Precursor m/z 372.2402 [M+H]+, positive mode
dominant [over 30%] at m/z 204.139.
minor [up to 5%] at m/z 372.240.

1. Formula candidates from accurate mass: C20H29N5O2 (+2.2 ppm), C15H35FN3O4P (-5.4 ppm), C15H29F4N5O (+5.7 ppm), C18H28F3N5 (+8.7 ppm); 30 CHNOPSFCl formulas within 10 ppm
2. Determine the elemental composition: C20H29N5O2
3. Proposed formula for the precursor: C20H30N5O2+
4. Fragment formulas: 204.139 C13H18NO+
5. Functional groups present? amide, aniline nitrogen, benzene ring, morpholine
6. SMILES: C(C)N(CCCC)c1ccc(C(=O)N2CCOC(c3nc(C)n[nH]3)C2)cc1
7. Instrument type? Bruker timsTOF Pro 2
8. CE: 20 eV
9. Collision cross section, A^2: 200.0
